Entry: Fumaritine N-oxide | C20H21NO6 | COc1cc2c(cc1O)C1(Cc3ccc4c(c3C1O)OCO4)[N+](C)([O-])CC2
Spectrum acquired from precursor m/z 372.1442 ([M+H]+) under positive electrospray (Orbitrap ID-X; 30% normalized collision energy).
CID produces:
strong (>30%): 137.0597 [C8H9O2+] 277.0860 [C18H13O3+] 283.0966 [C17H15O4+] 295.0967 [C18H15O4+] 307.0966 [C19H15O4+] 321.0996 [C19H15NO4+] 325.1071 [C19H17O5+] 336.1229 [C20H18NO4+] 337.1308 [C20H19NO4+] 354.1333 [C20H20NO5+] 372.1441 [C20H22NO6+]
medium (5-30%): 175.0392 [C10H7O3+] 249.0911 [C17H13O2+] 263.0700 [C17H11O3+] 265.0855 [C17H13O3+] 269.0810 [C16H13O4+] 282.0888 [C17H14O4+] 297.1124 [C18H17O4+] 306.0863 311.0916 [C18H15O5+]
